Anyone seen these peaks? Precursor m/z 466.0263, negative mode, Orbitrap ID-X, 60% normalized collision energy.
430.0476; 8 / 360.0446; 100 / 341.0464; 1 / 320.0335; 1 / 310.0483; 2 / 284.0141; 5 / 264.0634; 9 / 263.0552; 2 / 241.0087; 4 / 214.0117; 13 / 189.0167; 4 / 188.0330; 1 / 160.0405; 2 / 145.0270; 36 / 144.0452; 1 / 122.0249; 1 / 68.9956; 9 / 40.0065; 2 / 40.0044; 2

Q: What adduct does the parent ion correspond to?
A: [M+Cl]-
Q: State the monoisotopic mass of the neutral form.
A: 431.0568
Q: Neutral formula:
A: C17H10F9NO2
Q: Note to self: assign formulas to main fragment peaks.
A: 430.0476 C17H9F9NO2-, 214.0117 C9H3F3NO2-, 145.0270 C7H4F3-, 68.9956 CF3-
Q: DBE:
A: 9
Q: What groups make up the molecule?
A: amide, alcohol, benzene ring, trifluoromethyl
Q: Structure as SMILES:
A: O=C(Nc1ccc(C(O)(C(F)(F)F)C(F)(F)F)cc1)c1ccc(C(F)(F)F)cc1
